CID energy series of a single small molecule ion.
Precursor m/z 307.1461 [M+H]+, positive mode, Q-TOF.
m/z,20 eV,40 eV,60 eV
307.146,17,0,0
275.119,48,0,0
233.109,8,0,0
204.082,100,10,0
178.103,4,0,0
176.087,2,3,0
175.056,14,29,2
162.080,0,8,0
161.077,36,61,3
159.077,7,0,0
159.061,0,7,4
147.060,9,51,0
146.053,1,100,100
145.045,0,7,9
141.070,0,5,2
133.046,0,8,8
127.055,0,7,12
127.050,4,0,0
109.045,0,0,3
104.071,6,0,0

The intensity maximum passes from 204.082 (C12H11FNO+) at low energy to 146.053 (C10H7F+) at high energy.
MS2 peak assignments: 275.119 C15H16FN2O2+; 204.082 C12H11FNO+; 175.056 C11H8FO+; 161.077 C11H10F+; 147.060 C10H8F+; 146.053 C10H7F+; 127.055 C10H7+. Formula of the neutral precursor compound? C16H19FN2O3. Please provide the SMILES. COC(=O)CCNC(=O)N1CC=C(c2ccc(F)cc2)CC1.
